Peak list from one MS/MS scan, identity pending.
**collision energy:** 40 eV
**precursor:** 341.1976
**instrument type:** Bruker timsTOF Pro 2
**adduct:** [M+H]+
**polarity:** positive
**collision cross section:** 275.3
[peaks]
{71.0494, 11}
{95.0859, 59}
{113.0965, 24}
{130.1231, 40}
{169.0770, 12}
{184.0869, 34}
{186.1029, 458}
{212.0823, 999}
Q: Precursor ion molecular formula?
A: C19H25N4O2+
Q: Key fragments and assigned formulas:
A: 212.0823 C12H10N3O+; 186.1029 C11H12N3+; 95.0859 C7H11+
Q: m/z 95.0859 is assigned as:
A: C7H11+
Q: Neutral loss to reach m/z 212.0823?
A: C7H15NO
Q: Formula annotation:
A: C19H24N4O2
Q: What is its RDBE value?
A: 10
Q: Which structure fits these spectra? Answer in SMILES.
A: Cc1ccnc(-c2ccc(NC(=O)NCCC3CCCCO3)cc2)n1
Q: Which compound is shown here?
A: 3-[4-(4-methylpyrimidin-2-yl)phenyl]-1-[2-(oxan-2-yl)ethyl]urea
